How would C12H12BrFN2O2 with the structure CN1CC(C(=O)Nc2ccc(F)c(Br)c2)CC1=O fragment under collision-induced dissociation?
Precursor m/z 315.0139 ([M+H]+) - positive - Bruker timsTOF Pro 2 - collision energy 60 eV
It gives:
# m/z (Th) | height | label
70.065 | 34 | C4H8N+
91.056 | 54 | 
98.060 | 100 | C5H8NO+
109.030 | 19 | C6H5O2+
111.049 | 52 | C6H6FN+
136.033 | 26 | C8H5FO+
148.055 | 23 | 
CCS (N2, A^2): 166.9
